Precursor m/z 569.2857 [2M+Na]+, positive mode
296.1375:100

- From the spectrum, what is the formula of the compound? C15H19N3O2
- Precursor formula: C30H38N6NaO4+
- Instrument: Bruker timsTOF Pro 2
- CE: 40 eV
- Collision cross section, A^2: 243.8
